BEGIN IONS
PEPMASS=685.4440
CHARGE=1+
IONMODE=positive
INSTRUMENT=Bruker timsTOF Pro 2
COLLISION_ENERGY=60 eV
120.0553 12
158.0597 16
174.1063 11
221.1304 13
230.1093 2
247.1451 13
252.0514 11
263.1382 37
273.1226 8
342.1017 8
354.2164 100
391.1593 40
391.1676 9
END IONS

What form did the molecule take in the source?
[2M+Na]+
What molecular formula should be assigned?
C19H29N3O2
Interpreted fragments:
158.0597 C10H8NO+
Identify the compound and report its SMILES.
C(=O)(Cc1c(C(=O)N2CCCC2C)c(C)cn1C)N1CCCC1C
